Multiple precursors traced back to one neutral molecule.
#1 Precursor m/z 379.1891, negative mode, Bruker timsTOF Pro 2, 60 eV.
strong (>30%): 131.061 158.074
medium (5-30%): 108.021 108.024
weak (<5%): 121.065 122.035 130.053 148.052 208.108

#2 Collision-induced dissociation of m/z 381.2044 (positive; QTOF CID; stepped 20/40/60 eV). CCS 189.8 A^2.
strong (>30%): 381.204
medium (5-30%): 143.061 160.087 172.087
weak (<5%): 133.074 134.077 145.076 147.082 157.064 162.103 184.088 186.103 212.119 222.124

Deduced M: 380.1964 from 379.1891 as [M-H]-; 380.1971 from 381.2044 as [M+H]+.
formula: C20H24N6O2
fragments: from the [M-H]- precursor, 158.074 C9H8N3-, 148.052 C7H6N3O-, 131.061 C8H7N2-, 130.053 C8H6N2-, 108.021 C4H2N3O-
smiles: COCC(=O)Nc1c[nH]nc1C1CCCN(c2ncnc3ccc(C)cc23)C1
name: 2-methoxy-N-{3-[1-(6-methylquinazolin-4-yl)piperidin-3-yl]-1H-pyrazol-4-yl}acetamide
